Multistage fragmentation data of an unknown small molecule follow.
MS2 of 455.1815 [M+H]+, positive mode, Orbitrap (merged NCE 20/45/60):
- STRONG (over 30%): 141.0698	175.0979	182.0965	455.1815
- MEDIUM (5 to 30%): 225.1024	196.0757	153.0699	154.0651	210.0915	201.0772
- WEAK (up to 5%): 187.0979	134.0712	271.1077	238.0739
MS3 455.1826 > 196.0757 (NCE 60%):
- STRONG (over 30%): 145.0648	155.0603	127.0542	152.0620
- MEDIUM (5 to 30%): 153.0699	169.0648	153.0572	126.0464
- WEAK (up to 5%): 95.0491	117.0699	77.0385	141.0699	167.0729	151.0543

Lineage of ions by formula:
C25H23N6O3+ -(C12H13N5O2)-> C13H10NO+
Composition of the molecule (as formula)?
C25H22N6O3
What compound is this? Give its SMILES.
Cc1nc(-c2ccc(NC(=O)CN3C(=O)NC(C)(c4ccc5ccccc5c4)C3=O)cc2)n[nH]1
